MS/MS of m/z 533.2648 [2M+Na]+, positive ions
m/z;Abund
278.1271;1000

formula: C15H17N3O
instrument: Bruker timsTOF Pro 2
collision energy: 40 eV
ccs: 240.5
